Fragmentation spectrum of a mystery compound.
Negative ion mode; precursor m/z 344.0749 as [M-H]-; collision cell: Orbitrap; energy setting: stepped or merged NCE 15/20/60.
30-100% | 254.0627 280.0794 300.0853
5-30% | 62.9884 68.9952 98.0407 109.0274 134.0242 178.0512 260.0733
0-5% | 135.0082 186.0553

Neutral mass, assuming [M-H]-: 344.0749 + 1.0073 = 345.0822 Da.
Q: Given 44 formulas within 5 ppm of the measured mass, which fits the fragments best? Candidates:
C13H16F5NO2S 0.0 ppm, 98%
C15H14F3NO5 -0.7 ppm, 100%
C10H15ClF3N5O3 +1.8 ppm, 97%
C9H15F3N5O4P +2.3 ppm, 100%
C18H13F2NO4 +2.6 ppm, 94%
Coverage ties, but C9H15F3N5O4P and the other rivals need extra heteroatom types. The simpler C15H14F3NO5 is right (-0.7 ppm; RDBE 8).
Here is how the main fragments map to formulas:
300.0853 C14H13F3NO3-, loss of carbon dioxide (CO2)
280.0794 C14H12F2NO3-, loss of CHFO2
260.0733 C14H11FNO3-, loss of CH2F2O2
186.0553 C11H8NO2-, loss of C4H5F3O3
178.0512 C9H8NO3-, loss of C6H5F3O2
135.0082 C7H3O3-, loss of C8H10F3NO2
134.0242 C7H4NO2-, loss of C8H9F3O3
109.0274 C4H4F3-, loss of C11H9NO5
68.9952 CF3-, loss of C14H13NO5
Pieces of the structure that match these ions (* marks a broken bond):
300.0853 *C1(C(F)(F)F)CCN(C(=O)c2ccc3c(c2)OCCO3)C1
178.0512 *N(*)C(=O)c1ccc2c(c1)OCCO2
68.9952 *C(F)(F)F
The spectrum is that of 1-(2,3-dihydro-1,4-benzodioxine-6-carbonyl)-3-(trifluoromethyl)pyrrolidine-3-carboxylic acid, C15H14F3NO5, SMILES c1cc2c(cc1C(=O)N1CCC(C(=O)O)(C(F)(F)F)C1)OCCO2.
